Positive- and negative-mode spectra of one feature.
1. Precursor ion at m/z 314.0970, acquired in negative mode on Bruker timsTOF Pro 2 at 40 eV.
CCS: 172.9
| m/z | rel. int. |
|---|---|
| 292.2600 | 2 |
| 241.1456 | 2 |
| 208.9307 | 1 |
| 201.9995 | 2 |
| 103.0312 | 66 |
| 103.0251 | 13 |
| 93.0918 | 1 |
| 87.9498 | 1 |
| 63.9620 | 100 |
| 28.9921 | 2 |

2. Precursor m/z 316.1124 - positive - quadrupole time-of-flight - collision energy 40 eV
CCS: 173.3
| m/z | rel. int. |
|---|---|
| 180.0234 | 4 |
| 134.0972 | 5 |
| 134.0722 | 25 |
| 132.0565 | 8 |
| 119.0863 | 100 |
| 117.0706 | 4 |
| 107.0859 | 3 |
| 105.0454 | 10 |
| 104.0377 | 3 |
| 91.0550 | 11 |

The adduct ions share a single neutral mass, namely 315.1043 from 314.0970 as [M-H]-; 315.1051 from 316.1124 as [M+H]+.
Identify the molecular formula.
C16H17N3O2S
Major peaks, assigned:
from the [M-H]- precursor, 103.0312 C6H3N2-, 63.9620 O2S-
Deduced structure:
Cc1ccc(CS(=O)(=O)NCc2cncc(C#N)c2)cc1C
